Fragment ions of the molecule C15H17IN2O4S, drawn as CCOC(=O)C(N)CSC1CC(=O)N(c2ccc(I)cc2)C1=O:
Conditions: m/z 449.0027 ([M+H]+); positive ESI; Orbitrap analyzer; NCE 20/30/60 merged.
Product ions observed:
>30% at m/z 230.048 [C9H12NO4S+].
5-30% at m/z 44.049 [C2H6N+], 58.995 [C2H3S+], 85.011 [C4H5S+], 86.990 [C3H3OS+], 113.005 [C5H5OS+], 138.001 [C6H4NOS+], 145.052 [C9H7NO+], 160.043 [C6H10NO2S+], 173.047 [C10H7NO2+], 184.006 [C7H6NO3S+], 202.053 [C8H12NO3S+], 212.038 [C9H10NO3S+], 331.924 [C10H7INO2S+], 357.939 [C12H9INO2S+], 374.966 [C12H12IN2O2S+], 431.976 [C15H15INO4S+].
<5% at m/z 86.006 [C3H4NS+], 385.934 [C13H9INO3S+], 449.002 [C15H18IN2O4S+].
